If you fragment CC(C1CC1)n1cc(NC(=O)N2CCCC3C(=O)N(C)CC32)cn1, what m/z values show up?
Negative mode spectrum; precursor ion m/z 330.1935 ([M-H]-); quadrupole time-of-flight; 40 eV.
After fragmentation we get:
96.0454	91	C5H6NO-
107.0125	128
108.0208	523	C4H2N3O-
138.0792	58
149.0719	105	C8H9N2O-
151.0875	347	C8H11N2O-
153.1029	999	C8H13N2O-
217.1099	58	C11H13N4O-
Ion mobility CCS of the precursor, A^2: 191.5
